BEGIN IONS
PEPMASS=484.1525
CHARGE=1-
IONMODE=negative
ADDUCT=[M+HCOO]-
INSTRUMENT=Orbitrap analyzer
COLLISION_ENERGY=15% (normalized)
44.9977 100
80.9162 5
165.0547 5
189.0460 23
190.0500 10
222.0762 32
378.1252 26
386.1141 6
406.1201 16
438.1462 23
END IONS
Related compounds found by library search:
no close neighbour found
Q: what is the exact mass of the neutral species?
439.1543
Based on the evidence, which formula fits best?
C23H22FN3O5
Fragment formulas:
438.1462 C23H21FN3O5-; 406.1201 C22H17FN3O4-; 386.1141 C22H16N3O4-; 222.0762 C11H12NO4-
In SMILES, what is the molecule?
COc1cc(C(C)=O)ccc1OCC(=O)NCCn1nc(-c2ccc(F)cc2)ccc1=O
